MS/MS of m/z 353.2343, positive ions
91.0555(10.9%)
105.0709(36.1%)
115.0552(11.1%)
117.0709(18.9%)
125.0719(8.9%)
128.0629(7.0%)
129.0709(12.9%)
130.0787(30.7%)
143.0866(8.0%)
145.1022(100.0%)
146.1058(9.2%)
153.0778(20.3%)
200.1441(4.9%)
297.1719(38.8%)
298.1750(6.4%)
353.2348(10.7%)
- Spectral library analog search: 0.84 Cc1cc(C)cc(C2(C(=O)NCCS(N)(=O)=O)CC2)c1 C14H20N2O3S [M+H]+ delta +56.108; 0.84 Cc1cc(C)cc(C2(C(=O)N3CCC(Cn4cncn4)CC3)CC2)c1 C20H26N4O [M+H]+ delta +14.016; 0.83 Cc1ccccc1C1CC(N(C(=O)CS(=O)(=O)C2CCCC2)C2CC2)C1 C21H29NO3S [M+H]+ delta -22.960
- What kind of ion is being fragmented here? [M+H]+
- Identify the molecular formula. C21H28N4O
- Substructure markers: 91.0555 = benzyl/tropylium
- RDB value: 10
- Any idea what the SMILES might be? Cc1ccccc1C1CC(N(C(=O)c2cn(C(C)(C)C)nn2)C2CC2)C1
- Putative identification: 1-tert-butyl-N-cyclopropyl-N-[3-(2-methylphenyl)cyclobutyl]-1H-1,2,3-triazole-4-carboxamide
- Instrument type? Bruker timsTOF Pro 2
- Energy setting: 20/40/60 eV combined
- CCS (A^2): 194.8
